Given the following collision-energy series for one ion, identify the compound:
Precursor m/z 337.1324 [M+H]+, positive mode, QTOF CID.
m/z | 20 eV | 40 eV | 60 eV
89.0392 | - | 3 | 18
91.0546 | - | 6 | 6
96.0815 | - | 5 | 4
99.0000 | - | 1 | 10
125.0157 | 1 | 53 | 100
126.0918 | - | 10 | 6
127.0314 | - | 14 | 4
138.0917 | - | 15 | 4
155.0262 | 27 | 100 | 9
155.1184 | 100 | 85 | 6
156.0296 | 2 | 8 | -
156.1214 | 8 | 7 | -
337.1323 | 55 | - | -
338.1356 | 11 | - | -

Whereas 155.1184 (C8H15N2O+) is the most intense fragment under gentle conditions, 125.0157 (C7H6Cl+) prevails under harsh ones.
Interpreted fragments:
155.1184 C8H15N2O+, 155.0262 C8H8ClO+, 138.0917 C8H12NO+, 127.0314 C7H8Cl+, 126.0918 C7H12NO+, 125.0157 C7H6Cl+, 99.0000 C5H4Cl+, 89.0392 C7H5+
Assigned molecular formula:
C17H21ClN2O3
Structure, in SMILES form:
COc1ccc(Cl)cc1CC(=O)N1CCCC2C(=O)N(C)CC21
Molecule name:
(4aR,7aS)-1-[2-(5-chloro-2-methoxyphenyl)acetyl]-6-methyl-octahydro-1H-pyrrolo[3,4-b]pyridin-5-one
